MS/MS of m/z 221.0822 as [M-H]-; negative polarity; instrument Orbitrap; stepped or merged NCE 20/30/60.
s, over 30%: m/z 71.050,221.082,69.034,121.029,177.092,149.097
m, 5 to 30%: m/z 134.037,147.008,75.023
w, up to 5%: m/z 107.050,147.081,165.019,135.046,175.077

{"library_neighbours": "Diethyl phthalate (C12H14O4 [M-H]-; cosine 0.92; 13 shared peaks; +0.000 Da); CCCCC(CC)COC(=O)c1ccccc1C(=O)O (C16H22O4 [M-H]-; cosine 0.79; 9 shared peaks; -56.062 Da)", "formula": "C12H14O4", "fragments": "177.092 C11H13O2-, 149.097 C10H13O-, 147.008 C8H3O3-, 134.037 C8H6O2-, 121.029 C7H5O2-, 75.023 C6H3-, 71.050 C4H7O-, 69.034 C4H5O-", "name": "Monobutyl phthalate", "smiles": "CCCCOC(=O)c1ccccc1C(=O)O", "reported_from": "Oecophylla smaragdina"}
